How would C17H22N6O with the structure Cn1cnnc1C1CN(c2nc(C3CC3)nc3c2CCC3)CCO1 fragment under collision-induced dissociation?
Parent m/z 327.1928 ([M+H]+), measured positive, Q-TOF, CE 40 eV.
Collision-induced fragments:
**Small peaks [≤ 5 %]** 108.0556 [C5H6N3+], 135.0918, 152.0831 [C7H10N3O+], 173.0951, 174.1053, 175.1108, 202.0979 [C11H12N3O+], 220.1457 [C12H18N3O+], 256.1563
**Mid-size peaks [5–30 %]** 126.0667 [C5H8N3O+], 159.0921 [C10H11N2+], 188.1183 [C11H14N3+], 216.1155, 327.1931 [C17H23N6O+]
**Big peaks [> 30 %]** 202.1346 [C12H16N3+], 244.1451 [C14H18N3O+]
CCS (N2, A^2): 174.1
